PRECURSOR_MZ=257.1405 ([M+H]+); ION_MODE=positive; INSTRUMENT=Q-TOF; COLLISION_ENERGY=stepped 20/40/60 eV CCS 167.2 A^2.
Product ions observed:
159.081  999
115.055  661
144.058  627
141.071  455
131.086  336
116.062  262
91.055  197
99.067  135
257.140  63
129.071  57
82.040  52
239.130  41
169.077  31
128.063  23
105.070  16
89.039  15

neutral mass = 256.1324
precursor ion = C14H17N4O+
formula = C14H16N4O
rdbe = 9
groups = amide; benzene ring
smiles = C1C(C(=O)NCc2nnc[nH]2)C1c1ccccc1C
